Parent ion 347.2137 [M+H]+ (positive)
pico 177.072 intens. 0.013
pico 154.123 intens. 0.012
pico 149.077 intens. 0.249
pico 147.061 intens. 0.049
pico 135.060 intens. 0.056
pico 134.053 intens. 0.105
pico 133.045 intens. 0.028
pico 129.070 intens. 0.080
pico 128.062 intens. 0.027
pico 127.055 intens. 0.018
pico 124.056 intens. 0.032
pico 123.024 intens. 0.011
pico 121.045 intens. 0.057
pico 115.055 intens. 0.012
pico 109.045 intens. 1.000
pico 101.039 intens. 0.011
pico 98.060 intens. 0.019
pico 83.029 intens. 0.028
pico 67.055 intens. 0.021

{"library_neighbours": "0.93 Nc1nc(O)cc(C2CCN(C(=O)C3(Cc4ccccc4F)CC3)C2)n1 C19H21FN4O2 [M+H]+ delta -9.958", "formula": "C20H27FN2O2", "fragments": "149.077 C10H10F+, 147.061 C10H8F+, 135.060 C9H8F+, 134.053 C9H7F+, 129.070 C10H9+, 121.045 C8H6F+, 109.045 C7H6F+", "smiles": "C1CCC(N2CCC(O)C2)C1NC(=O)C1(Cc2ccc(F)cc2)CC1", "instrument": "Bruker timsTOF Pro 2", "collision_energy": "60 eV", "ccs": "183.9"}
